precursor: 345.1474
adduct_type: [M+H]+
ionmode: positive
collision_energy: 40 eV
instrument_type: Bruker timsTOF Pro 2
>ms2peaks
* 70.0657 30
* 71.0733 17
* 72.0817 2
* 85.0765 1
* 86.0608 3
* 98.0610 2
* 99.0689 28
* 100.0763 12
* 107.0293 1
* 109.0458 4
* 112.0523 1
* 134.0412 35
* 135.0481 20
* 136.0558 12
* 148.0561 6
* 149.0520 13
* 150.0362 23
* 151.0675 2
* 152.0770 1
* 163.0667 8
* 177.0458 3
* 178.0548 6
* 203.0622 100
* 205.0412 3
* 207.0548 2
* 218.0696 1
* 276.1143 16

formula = C16H17FN6O2
groups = secondary amine, benzene ring, morpholine, aryl fluoride
smiles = n1cncn1Cc1ccc(-c2noc(C3CNCC(C)O3)n2)cc1F
